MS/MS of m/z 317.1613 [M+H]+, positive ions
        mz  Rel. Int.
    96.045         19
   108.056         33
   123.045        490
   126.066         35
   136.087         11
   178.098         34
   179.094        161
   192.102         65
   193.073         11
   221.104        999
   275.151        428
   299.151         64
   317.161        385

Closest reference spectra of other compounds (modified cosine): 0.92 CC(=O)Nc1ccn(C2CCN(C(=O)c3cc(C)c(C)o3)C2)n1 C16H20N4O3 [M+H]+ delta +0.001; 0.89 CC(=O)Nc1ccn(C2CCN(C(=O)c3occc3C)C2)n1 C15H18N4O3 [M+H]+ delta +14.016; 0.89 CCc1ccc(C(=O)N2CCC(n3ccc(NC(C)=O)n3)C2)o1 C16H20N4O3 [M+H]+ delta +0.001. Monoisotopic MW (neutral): 316.1535. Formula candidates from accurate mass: C15H28Cl2F2 (+1.3 ppm), C11H23F3N4OS (-1.4 ppm), C16H20N4O3 (+1.5 ppm); 36 CHNOPSFCl formulas within 10 ppm. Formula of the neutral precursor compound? C16H20N4O3. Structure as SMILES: CC(=O)Nc1ccn(C2CCN(C(=O)c3oc(C)cc3C)C2)n1. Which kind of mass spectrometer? Bruker timsTOF Pro 2. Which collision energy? 20 eV. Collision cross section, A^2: 168.8.
